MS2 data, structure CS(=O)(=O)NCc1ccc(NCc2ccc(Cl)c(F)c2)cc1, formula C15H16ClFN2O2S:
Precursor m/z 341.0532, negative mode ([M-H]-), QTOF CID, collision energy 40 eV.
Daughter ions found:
below 5% at m/z 77.966, 117.046, 118.053.
5-30% at m/z 63.963, 78.986, 119.062.
above 30% of base peak at m/z 197.039.
Ion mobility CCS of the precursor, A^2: 189.8
